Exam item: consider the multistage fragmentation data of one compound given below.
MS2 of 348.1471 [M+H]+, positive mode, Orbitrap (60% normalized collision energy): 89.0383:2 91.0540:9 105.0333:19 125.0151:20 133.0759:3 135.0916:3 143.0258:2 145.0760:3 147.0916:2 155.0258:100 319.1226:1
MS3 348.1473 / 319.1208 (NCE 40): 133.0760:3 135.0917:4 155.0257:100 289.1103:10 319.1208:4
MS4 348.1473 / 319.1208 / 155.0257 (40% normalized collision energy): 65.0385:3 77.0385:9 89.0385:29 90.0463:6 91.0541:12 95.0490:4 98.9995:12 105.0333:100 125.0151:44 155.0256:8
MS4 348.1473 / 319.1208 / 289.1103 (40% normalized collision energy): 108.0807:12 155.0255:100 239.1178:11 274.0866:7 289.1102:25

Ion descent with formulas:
C18H23ClN3O2+, minus CH3N gives C17H20ClN2O2+, minus C9H12N2O gives C8H8ClO+
C18H23ClN3O2+, minus CH3N gives C17H20ClN2O2+, minus CH2O gives C16H18ClN2O+
formula: C18H22ClN3O2
smiles: COc1cccc(Cn2cnc3c2CCNC32CCOCC2)c1Cl
